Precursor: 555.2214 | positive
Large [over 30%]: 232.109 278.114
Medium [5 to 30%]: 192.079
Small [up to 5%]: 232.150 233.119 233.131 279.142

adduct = [2M+H]+
formula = C13H15N3O4
smiles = Cc1cc(C(=O)Nc2cnn(C(C)(C)C(=O)O)c2)co1
instrument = Bruker timsTOF Pro 2
collision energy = 40 eV
ccs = 240.3
